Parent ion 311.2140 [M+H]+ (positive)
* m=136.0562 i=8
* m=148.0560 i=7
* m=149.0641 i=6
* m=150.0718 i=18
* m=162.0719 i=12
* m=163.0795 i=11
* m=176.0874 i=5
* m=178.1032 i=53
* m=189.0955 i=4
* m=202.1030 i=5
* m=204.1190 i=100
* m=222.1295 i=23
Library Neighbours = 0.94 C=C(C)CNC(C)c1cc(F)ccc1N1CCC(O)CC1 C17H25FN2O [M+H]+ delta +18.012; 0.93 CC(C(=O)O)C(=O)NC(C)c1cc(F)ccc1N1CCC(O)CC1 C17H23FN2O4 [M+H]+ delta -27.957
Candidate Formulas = C19H31ClO (+1.2 ppm), C16H32ClFO2 (-2.5 ppm), C17H27FN2O2 (+3.4 ppm), C12H25F3N6 (-8.2 ppm); 16 CHNOPSFCl formulas within 10 ppm
Formula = C17H27FN2O2
Fragments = 222.1295 C13H17FNO+; 204.1190 C13H15FN+; 178.1032 C11H13FN+
Smiles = C(C)(NC(CC)CO)c1cc(F)ccc1N1CCC(O)CC1
Name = 1-(4-fluoro-2-{1-[(1-hydroxybutan-2-yl)amino]ethyl}phenyl)piperidin-4-ol
Instrument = Bruker timsTOF Pro 2
Collision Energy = 40 eV
Ccs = 173.2
